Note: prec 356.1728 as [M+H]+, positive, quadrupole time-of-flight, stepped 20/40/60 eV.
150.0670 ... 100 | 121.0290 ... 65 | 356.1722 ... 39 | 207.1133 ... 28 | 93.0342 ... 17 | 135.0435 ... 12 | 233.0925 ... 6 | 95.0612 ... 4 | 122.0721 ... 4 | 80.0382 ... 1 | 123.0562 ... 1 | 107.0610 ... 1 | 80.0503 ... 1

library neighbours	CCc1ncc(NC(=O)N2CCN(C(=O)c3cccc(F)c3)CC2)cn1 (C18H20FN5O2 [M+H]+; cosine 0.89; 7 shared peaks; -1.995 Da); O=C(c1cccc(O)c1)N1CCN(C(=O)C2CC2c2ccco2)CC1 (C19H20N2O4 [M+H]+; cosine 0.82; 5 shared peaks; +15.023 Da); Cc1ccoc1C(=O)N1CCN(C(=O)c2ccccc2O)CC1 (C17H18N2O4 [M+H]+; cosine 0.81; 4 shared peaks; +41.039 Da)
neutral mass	355.1644
formula	C18H21N5O3
precursor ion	C18H22N5O3+
fragments	233.0925 C12H13N2O3+, 207.1133 C11H15N2O2+, 150.0670 C7H8N3O+, 135.0435 C8H7O2+, 122.0721 C6H8N3+, 121.0290 C7H5O2+, 95.0612 C5H7N2+, 93.0342 C6H5O+
smiles	CCc1ncc(NC(=O)N2CCN(C(=O)c3cccc(O)c3)CC2)cn1
